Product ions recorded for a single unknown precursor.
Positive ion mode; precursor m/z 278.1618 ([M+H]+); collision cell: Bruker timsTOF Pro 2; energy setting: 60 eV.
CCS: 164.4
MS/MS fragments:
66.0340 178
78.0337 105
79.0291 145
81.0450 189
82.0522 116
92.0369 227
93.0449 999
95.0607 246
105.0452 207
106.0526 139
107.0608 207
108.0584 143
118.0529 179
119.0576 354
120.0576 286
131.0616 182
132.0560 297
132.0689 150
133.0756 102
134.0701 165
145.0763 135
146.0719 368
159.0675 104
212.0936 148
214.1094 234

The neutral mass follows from [M+H]+ as 278.1618 - 1.0073 = 277.1545 Da.
Mass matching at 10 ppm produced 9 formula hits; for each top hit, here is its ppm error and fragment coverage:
C10H20FN5O3 -1.8 ppm, 44%
C13H19N5O2 +2.3 ppm, 81%
C11H24N3O3P -3.6 ppm, 49%
C8H20ClN9 +5.4 ppm, 24%
C10H23N5O2S -9.8 ppm, 16%
Top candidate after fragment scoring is C13H19N5O2 at +2.3 ppm with RDBE 7.
Product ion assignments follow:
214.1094 C11H12N5+, loss of C2H8O2
146.0719 C8H8N3+, loss of C5H12N2O2
132.0560 C7H6N3+, loss of C6H14N2O2
120.0576 C6H6N3+, loss of C7H14N2O2
105.0452 C6H5N2+, loss of C7H15N3O2
93.0449 C5H5N2+, loss of C8H15N3O2
92.0369 C5H4N2+, loss of C8H16N3O2
Cleavage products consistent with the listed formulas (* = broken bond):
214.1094 *C(*)CN(C)c1ccc(-n2ccc(C)n2)nn1
120.0576 *CN(C)c1ccc(*)nn1
This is N-(2-hydroxy-3-methoxypropyl)-N-methyl-6-(3-methyl-1H-pyrazol-1-yl)pyridazin-3-amine (C13H19N5O2): C(C(O)COC)N(C)c1ccc(-n2ccc(C)n2)nn1
